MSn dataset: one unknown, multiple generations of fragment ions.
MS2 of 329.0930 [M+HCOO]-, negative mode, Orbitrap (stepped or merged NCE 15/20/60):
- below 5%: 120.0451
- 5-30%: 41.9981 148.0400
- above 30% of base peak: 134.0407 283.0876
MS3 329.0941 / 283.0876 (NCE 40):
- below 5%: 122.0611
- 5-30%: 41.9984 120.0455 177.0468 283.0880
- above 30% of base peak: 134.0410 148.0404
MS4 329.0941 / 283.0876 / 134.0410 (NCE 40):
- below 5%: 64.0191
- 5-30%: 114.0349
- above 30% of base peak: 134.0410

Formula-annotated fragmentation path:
C17H14FN2O4-, minus CH2O2 gives C16H12FN2O2-, minus C8H7NO2 gives C8H5FN-
1. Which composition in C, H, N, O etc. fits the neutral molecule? C16H13FN2O2
2. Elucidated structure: O=C(NCc1cccc(O)c1)c1cc2cc(F)ccc2[nH]1
